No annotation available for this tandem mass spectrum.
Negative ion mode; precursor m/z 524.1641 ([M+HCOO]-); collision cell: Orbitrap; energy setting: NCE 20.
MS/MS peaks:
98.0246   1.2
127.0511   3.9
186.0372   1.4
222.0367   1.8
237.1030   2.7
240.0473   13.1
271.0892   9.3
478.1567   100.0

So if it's [M+HCOO]-, the molecule itself is 524.1641 - 44.9982 = 479.1659 Da.
Taking C26H23F2N3O4 from the 146 candidates at 5 ppm (+0.5 ppm error, RDBE 16).
Product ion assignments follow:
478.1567 C26H22F2N3O4-, loss of formic acid from the adduct (CH2O2)
240.0473 C11H8F2NO3-, loss of C16H16N2O3
127.0511 C5H7N2O2-, loss of C22H17F2NO4
Taken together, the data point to CC(NC(=O)C(O)c1cc(F)cc(F)c1)C(=O)NC1C(=O)N(C)c2ccccc2-c2ccccc21 (C26H23F2N3O4).
Heads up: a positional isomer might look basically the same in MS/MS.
